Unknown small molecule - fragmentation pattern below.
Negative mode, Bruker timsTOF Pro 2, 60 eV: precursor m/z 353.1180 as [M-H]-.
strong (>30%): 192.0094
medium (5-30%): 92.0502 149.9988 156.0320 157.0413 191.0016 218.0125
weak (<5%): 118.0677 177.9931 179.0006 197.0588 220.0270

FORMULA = C19H19ClN4O
SMILES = c1cc2c(=O)[nH]c(CN3CCN(c4ccccc4)CC3)nc2cc1Cl
